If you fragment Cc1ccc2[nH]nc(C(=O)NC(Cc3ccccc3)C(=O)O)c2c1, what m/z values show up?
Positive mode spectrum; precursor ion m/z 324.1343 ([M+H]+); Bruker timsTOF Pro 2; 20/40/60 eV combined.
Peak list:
+++ (30-100%):
159.0560
++ (5-30%):
77.0387; 103.0546; 104.0499; 120.0812; 131.0608; 278.1292
Collision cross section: 172.5
